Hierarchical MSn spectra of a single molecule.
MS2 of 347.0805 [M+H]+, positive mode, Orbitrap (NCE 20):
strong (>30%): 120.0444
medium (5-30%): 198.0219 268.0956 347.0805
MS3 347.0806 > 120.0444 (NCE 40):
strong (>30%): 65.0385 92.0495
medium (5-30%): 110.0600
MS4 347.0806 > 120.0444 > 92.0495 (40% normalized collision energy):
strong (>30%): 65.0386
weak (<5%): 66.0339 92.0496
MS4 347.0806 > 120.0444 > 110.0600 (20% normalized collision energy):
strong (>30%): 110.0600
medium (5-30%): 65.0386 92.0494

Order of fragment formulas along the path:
C15H15N4O4S+ -(C8H9N3O3S)-> C7H6NO+ -(CO)-> C6H6N+
{"formula": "C15H14N4O4S", "smiles": "Cc1noc2ncc(NC(=O)c3cccc(NS(C)(=O)=O)c3)cc12"}
